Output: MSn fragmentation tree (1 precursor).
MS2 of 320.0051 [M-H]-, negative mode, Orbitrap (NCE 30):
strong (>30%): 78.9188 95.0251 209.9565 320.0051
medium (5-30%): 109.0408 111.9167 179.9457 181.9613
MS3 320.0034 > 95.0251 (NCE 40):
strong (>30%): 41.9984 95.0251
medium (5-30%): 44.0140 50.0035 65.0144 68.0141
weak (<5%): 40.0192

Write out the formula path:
C13H11BrN3O2- -(C9H8BrNO)-> C4H3N2O-
{"formula": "C13H12BrN3O2", "name": "N-[(3-BROMOPHENYL)METHYL]-2-METHOXYPYRIMIDINE-5-CARBOXAMIDE", "smiles": "COc1ncc(C(=O)NCc2cccc(Br)c2)cn1"}
